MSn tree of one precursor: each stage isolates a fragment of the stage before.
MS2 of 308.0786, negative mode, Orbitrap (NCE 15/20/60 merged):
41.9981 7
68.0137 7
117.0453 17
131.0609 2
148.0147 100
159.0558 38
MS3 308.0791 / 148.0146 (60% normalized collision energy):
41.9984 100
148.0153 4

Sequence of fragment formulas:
C15H10N5O3-, minus C9H8N2O gives C6H2N3O2-
By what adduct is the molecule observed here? [M-H]-. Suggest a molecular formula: C15H11N5O3. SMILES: NC(=O)c1nccnc1C(=O)Nc1cccc(-c2ncco2)c1.
